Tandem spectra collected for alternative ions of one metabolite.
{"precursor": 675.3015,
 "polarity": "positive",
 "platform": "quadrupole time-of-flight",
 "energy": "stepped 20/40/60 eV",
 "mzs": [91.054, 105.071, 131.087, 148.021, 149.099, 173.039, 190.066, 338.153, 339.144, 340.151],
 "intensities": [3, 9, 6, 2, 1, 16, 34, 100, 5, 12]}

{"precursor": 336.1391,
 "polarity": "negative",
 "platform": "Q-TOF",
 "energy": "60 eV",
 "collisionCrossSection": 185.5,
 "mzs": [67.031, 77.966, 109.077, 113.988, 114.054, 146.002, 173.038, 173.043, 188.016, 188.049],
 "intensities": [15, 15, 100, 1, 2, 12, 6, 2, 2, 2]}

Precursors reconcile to 337.1471 from 675.3015 as [2M+H]+, 337.1464 from 336.1391 as [M-H]-.
formula	C16H23N3O3S
fragments	from the [2M+H]+ precursor, 338.153 C16H24N3O3S+; 131.087 C10H11+; 105.071 C8H9+
smiles	C(CO)(NS(=O)(=O)c1cn(C(C)C)cn1)C(C)c1ccccc1
